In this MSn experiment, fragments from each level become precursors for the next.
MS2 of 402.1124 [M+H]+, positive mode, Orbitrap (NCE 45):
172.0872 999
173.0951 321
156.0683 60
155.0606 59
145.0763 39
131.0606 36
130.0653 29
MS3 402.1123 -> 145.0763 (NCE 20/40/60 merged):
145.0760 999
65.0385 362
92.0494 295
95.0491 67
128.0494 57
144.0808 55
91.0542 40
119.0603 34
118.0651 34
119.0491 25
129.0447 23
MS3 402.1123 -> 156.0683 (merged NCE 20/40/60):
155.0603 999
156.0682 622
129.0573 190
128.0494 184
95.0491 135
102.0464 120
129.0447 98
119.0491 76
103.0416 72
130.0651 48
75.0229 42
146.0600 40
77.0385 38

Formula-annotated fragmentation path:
C19H20N3O5S+ -(C10H11NO5S)-> C9H9N2+
formula: C19H19N3O5S
smiles: n1(-c2ccccc2)nc(C)cc1NS(=O)(=O)c1ccc(C(=O)OC)c(OC)c1
